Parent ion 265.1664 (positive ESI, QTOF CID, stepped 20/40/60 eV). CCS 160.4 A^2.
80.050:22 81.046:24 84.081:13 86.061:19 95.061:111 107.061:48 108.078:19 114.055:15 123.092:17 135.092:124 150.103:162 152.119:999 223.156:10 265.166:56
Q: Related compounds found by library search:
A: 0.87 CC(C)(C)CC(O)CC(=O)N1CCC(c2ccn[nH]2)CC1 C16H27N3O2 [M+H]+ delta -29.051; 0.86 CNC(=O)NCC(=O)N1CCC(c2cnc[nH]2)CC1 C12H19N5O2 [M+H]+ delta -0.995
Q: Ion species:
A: [M+H]+
Q: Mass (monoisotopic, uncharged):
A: 264.1586
Q: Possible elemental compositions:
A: C13H20N4O2 (+1.9 ppm), C10H21FN4O3 (-2.4 ppm), C13H28OS2 (+3.7 ppm), C11H25N2O3P (-4.4 ppm), C12H25ClN2O2 (-5.0 ppm); 7 CHNOPSFCl formulas within 10 ppm
Q: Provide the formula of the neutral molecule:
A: C13H20N4O2
Q: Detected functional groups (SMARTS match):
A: amide, piperidine, imidazole
Q: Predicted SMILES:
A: CC(=O)NC(C)C(=O)N1CCC(c2c[nH]cn2)CC1
